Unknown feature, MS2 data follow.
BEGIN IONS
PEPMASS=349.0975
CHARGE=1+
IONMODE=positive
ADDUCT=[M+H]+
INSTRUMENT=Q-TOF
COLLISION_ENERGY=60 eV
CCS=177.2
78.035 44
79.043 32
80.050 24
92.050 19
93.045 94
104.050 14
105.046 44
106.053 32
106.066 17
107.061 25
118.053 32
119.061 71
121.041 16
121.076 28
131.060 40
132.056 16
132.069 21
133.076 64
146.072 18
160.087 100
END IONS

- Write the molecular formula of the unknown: C15H16N4O4S
- Resolved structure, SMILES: O=C(O)c1cccc(N2CCN(S(=O)(=O)c3cccnc3)CC2)n1
- So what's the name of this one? 6-[4-(pyridine-3-sulfonyl)piperazin-1-yl]pyridine-2-carboxylic acid
